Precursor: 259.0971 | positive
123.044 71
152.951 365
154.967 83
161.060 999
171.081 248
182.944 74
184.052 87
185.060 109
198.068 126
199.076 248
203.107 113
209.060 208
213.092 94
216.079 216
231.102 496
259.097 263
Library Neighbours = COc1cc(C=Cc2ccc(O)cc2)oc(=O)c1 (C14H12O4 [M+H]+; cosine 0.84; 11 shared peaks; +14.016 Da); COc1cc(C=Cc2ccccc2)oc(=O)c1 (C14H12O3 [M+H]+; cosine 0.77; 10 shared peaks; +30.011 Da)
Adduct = [M+H]+
Neutral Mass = 258.0892
Candidate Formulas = C15H14O4 (+2.4 ppm), C16H10N4 (-2.8 ppm), C7H18N2O6S (+4.9 ppm); 12 CHNOPSFCl formulas within 5 ppm
Formula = C15H14O4
Rdbe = 9
Np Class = Shikimates and Phenylpropanoids / Styrylpyrones
Smiles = COc1ccc(C=Cc2cc(OC)cc(=O)o2)cc1
Name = Yangonin
Instrument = Orbitrap ID-X
Collision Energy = NCE 30
